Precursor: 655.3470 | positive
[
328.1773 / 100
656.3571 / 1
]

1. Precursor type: [2M+H]+
2. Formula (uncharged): C17H21N5O2
3. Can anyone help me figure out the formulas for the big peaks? 328.1773 C17H22N5O2+
4. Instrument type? Bruker timsTOF Pro 2
5. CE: 20 eV
6. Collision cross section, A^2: 263.9
